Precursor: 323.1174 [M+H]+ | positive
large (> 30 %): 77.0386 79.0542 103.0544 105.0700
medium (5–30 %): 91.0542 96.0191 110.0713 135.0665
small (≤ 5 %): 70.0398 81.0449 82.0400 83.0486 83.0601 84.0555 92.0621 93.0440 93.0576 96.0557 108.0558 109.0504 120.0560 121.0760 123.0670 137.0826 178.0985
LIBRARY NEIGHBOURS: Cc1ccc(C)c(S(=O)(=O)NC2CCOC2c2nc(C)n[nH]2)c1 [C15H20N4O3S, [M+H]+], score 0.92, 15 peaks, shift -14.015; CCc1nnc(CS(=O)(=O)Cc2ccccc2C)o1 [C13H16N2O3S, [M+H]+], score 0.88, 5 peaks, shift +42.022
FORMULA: C14H18N4O3S
PRECURSOR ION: C14H19N4O3S+
FRAGMENTS: 135.0665 C6H7N4+; 110.0713 C5H8N3+; 105.0700 C8H9+; 103.0544 C8H7+; 96.0191 C3H2N3O+; 91.0542 C7H7+; 82.0400 C3H4N3+; 77.0386 C6H5+
GROUPS: sulfonamide, benzene ring
SMILES: Cc1ccc(S(=O)(=O)NC2CCOC2c2ncn[nH]2)c(C)c1
INSTRUMENT: Bruker timsTOF Pro 2
COLLISION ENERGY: 60 eV
CCS: 170.3
